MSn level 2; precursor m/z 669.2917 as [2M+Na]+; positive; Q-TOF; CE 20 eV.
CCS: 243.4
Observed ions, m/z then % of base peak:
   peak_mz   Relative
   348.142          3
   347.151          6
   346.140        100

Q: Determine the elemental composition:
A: C20H21NO3
